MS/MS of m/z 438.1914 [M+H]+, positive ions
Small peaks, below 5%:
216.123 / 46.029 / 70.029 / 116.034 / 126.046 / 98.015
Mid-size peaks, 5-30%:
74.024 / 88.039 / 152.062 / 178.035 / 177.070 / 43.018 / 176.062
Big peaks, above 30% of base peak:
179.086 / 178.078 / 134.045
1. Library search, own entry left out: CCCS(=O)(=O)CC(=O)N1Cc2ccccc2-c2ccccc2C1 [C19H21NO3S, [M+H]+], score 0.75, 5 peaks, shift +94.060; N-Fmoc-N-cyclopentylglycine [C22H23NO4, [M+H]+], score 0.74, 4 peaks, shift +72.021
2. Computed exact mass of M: 437.1838
3. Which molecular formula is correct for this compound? C25H27NO6
4. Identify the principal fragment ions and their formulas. 179.086 C14H11+, 178.078 C14H10+, 134.045 C4H8NO4+
5. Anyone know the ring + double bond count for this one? 13
6. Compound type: Carboxylic acids and derivatives / Amino acids, peptides, and analogues
7. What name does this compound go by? Fmoc-Asp(OcHex)-OH
8. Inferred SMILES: O=C(CC(NC(=O)OCC1c2ccccc2-c2ccccc21)C(=O)O)OC1CCCCC1
9. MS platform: Orbitrap ID-X, MSn scans merged into one pseudo-MS2
10. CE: merged NCE 15/20/40/60
